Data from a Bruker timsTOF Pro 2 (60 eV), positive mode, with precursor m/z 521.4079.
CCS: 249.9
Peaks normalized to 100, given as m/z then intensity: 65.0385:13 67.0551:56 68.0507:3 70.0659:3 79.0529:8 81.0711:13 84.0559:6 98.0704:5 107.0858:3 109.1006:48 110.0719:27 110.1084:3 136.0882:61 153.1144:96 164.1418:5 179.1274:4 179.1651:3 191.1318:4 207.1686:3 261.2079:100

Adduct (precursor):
[2M+H]+
exact_mass_neutral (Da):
260.2001
Elemental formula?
C15H24N4
Can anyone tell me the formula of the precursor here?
C30H49N8+
Main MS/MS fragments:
261.2079 C15H25N4+; 153.1144 C7H13N4+; 136.0882 C7H10N3+
Functional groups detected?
secondary amine
Write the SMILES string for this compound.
Cc1nnc2n1CC(NC(C)C1CC1C1CC1)CC2
